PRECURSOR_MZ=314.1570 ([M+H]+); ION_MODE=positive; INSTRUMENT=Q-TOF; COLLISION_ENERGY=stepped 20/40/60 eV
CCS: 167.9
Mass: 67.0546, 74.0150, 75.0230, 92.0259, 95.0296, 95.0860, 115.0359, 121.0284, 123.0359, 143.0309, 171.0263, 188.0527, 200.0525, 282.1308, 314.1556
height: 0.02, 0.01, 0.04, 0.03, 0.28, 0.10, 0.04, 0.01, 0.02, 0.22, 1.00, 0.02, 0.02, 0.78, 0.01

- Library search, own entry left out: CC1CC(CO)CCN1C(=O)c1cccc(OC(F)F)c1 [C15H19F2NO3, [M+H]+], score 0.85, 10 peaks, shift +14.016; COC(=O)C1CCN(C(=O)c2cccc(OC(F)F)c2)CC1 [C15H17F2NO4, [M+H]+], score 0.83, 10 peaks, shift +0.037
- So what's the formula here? C16H21F2NO3
- Losses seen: CH4O (methanol) to 282.1308
- Structural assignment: COC1(C)CCCN(C(=O)c2cccc(OC(F)F)c2)CC1
